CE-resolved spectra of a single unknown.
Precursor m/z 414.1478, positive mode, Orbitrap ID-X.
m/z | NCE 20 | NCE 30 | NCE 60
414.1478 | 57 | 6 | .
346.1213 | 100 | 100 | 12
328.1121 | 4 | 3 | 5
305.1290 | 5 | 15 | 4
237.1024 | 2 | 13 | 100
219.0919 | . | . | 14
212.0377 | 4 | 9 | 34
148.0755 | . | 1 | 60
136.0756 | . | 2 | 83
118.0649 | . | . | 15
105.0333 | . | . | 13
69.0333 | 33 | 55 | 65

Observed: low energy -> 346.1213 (C17H20N3O3S+) base peak; high energy -> 237.1024 (C15H13N2O+) base peak.
adduct	[M+H]+
formula	C21H23N3O4S
smiles	CN(C)S(=O)(=O)c1ccc(C(=O)Nc2ccc3c(c2)N(C(=O)C2CC2)CC3)cc1
